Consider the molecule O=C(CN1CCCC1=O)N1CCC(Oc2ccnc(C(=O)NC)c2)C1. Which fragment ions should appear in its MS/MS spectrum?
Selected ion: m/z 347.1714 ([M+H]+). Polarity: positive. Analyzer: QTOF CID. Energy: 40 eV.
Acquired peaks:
- >30%: 98.0604 [C5H8NO+]
- 5-30%: 70.0656 [C4H8N+]; 94.0290 [C5H4NO+]; 122.0239 [C6H4NO2+]; 126.0553 [C6H8NO2+]; 135.0556 [C7H7N2O+]; 153.0663 [C7H9N2O2+]
